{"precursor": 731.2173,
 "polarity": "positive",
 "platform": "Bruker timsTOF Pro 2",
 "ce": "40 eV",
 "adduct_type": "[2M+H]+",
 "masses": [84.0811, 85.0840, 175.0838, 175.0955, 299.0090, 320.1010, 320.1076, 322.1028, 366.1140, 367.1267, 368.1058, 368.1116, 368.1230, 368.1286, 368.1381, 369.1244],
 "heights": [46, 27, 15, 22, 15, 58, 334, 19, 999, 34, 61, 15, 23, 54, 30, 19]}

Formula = C16H19N3O5S
Precursor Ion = C32H39N6O10S2+
Diagnostic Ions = 84.0811 = tetrahydropyridinium (piperidine type)
Smiles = COc1ccccc1-n1cc(S(=O)(=O)N2CCCCC2C(=O)O)cn1
Name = 1-{[1-(2-methoxyphenyl)-1H-pyrazol-4-yl]sulfonyl}piperidine-2-carboxylic acid
